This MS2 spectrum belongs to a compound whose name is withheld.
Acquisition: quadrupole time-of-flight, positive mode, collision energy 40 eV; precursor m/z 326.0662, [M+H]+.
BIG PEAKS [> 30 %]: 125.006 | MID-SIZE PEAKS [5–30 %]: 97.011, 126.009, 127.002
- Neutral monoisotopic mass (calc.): 325.0584
- Determine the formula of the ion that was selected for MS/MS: C15H14F2NO3S+
- Which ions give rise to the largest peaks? 125.006 C6H5OS+; 97.011 C5H5S+
- Neutral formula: C15H13F2NO3S
- Rings/DBs: 9
- Which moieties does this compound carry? ester; amide; methoxy; benzene ring; thiophene; aryl fluoride
- Structure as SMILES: C(NC(=O)c1sccc1C)(C(=O)OC)c1cc(F)ccc1F
